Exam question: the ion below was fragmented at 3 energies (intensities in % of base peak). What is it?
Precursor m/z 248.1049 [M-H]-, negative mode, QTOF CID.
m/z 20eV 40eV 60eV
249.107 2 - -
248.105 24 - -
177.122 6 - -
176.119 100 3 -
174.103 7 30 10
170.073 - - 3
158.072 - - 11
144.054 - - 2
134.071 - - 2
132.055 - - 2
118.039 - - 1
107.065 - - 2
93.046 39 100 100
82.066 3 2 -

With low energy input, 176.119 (C10H14N3-) is the prominent product ion; with high energy input, 93.046 (C5H5N2-) is.
Q: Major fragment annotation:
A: 176.119 C10H14N3-, 174.103 C10H12N3-, 158.072 C9H8N3-, 93.046 C5H5N2-
Q: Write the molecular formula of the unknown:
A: C12H15N3O3
Q: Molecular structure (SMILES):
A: Cc1nccc(C(=O)N2CCCCC2C(=O)O)n1
